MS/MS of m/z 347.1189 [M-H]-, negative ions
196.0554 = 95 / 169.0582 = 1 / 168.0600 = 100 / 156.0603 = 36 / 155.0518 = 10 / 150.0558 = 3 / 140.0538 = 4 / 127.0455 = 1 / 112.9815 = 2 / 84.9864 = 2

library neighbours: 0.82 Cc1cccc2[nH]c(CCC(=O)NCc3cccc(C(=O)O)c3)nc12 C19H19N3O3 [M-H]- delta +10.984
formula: C16H20N4O3S
fragments: 196.0554 C8H10N3OS-; 168.0600 C7H10N3S-; 156.0603 C6H10N3S-; 150.0558 C8H8NO2-
smiles: COc1ccc(C(=O)NC(=O)CSc2n[nH]c(C(C)(C)C)n2)cc1
name: N-{2-[(5-tert-butyl-1H-1,2,4-triazol-3-yl)sulfanyl]acetyl}-4-methoxybenzamide
instrument: Bruker timsTOF Pro 2
collision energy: 40 eV
ccs: 185.3
